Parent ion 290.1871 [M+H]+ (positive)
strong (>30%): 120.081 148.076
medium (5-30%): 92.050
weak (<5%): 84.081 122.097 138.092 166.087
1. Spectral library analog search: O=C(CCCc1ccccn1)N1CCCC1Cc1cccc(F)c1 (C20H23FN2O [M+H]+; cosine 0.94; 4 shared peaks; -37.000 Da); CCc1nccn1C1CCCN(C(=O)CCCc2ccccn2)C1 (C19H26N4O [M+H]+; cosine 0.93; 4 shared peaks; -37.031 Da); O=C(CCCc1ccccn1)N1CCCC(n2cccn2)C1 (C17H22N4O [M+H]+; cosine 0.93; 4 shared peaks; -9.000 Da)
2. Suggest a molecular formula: C16H23N3O2
3. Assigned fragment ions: 148.076 C9H10NO+; 120.081 C8H10N+; 92.050 C6H6N+
4. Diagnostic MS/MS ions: 84.081 = tetrahydropyridinium (piperidine type)
5. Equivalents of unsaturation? 7
6. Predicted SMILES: CNC(=O)C1CCCCN1C(=O)CCCc1ccccn1
7. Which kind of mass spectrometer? Bruker timsTOF Pro 2
8. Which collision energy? 40 eV
9. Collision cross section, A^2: 166.8
